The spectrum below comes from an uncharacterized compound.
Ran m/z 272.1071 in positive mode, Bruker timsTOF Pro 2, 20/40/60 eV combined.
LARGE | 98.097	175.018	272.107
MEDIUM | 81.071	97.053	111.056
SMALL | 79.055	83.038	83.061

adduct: [M+H]+
fragments: 175.018 C5H7N2O3S+, 98.097 C6H12N+, 97.053 C5H7NO+
formula: C11H17N3O3S
smiles: Cc1ncoc1CNS(=O)(=O)N1CC2CCC1C2
